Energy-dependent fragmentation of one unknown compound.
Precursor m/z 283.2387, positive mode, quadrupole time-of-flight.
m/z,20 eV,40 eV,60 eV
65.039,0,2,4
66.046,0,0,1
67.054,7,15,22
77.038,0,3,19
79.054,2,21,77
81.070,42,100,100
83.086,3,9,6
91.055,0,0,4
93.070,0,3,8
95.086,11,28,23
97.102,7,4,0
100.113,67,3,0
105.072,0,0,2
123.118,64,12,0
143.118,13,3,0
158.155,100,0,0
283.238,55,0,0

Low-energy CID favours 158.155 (C9H20NO+), whereas high-energy CID favours 81.070 (C6H9+).
adduct: [M+H]+
formula: C16H30N2O2
smiles: CC(CCO)C1(CNC(=O)NC2CCCCC2)CCC1
